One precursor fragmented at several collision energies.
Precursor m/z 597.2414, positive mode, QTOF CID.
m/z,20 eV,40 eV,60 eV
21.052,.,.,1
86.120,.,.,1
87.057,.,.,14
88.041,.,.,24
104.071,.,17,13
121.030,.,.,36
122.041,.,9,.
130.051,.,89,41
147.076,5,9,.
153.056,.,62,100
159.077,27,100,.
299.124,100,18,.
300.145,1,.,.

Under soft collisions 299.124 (C13H19N2O6+) leads; under hard collisions 153.056 (C8H9O3+) leads.
Which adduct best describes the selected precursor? [2M+H]+
What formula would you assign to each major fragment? 299.124 C13H19N2O6+; 159.077 C6H11N2O3+; 153.056 C8H9O3+; 130.051 C5H8NO3+; 121.030 C7H5O2+; 104.071 C4H10NO2+; 88.041 C3H6NO2+; 87.057 C3H7N2O+
Assigned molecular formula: C13H18N2O6
Structure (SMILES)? COC(=O)c1cc(CNC(=O)N(C)CCC(=O)O)oc1C
